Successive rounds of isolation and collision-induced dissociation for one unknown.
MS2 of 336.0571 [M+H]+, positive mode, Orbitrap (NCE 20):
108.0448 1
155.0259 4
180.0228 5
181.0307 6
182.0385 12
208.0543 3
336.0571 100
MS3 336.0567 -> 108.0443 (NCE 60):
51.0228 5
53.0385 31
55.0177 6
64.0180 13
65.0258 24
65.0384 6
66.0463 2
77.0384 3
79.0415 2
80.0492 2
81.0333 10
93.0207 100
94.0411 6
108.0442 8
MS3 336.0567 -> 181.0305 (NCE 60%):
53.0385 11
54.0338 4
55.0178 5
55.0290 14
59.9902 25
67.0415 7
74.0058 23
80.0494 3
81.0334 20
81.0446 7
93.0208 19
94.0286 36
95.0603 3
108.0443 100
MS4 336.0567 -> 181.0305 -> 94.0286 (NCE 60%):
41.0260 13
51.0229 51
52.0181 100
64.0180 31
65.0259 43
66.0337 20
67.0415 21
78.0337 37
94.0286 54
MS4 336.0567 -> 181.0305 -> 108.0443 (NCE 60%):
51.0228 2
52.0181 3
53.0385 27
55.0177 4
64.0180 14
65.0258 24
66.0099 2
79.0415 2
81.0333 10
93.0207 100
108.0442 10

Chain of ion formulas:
C15H15ClN3O2S+ -(C8H8ClO)-> C7H7N3OS+
Q: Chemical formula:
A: C15H14ClN3O2S
Q: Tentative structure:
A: Cn1c(SCCOc2ccc(Cl)cc2)nnc1-c1ccco1
